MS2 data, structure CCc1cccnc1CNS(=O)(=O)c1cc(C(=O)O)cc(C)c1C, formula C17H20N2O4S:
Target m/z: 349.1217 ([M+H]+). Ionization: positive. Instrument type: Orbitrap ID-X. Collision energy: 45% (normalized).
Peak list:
mz[120.080] = 100 = C8H10N+
mz[118.065] = 16 = C8H8N+
mz[149.059] = 15 = C9H9O2+
mz[135.091] = 7 = C8H11N2+
mz[197.026] = 6 = C9H9O3S+
